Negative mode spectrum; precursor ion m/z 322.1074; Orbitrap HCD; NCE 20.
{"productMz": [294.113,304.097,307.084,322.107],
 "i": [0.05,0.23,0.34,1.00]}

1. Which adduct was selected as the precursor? [M]-
2. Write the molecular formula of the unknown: C19H16NO4+
3. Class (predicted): Alkaloids and derivatives / Protoberberine alkaloids and derivatives
4. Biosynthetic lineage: Alkaloids > Tyrosine alkaloids > Protoberberine alkaloids
5. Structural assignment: COc1cc2c(cc1O)CC[n+]1cc3c4c(ccc3cc1-2)OCO4
6. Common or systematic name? Groenlandicine
7. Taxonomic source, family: Ranunculaceae
